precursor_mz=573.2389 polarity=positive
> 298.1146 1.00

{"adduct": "[2M+Na]+", "formula": "C12H16F3N3O", "instrument": "Bruker timsTOF Pro 2", "collision_energy": "60 eV", "ccs": "233.4"}
